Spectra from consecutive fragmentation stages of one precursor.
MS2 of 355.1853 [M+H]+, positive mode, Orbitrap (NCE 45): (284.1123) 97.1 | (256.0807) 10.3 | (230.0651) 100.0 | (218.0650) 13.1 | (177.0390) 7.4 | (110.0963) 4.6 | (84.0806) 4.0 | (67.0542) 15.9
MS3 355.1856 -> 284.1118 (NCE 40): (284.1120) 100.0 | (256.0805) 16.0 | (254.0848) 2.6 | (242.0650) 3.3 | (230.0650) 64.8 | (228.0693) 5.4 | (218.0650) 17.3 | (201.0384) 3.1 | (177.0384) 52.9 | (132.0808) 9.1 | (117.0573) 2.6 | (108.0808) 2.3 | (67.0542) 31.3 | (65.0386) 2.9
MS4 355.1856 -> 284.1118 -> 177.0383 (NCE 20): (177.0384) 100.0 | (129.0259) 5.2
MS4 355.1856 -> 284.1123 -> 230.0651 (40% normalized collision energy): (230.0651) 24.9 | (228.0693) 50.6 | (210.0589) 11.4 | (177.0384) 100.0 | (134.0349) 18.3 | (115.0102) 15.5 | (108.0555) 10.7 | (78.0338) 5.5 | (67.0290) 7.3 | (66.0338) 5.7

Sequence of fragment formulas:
C16H22F3N6+ -(C4H9N)-> C12H13F3N5+ -(C4H6)-> C8H7F3N5+
1. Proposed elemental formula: C16H21F3N6
2. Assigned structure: Cc1cc(N2CCCC(N3CCCC3)C2)n2nc(C(F)(F)F)nc2n1
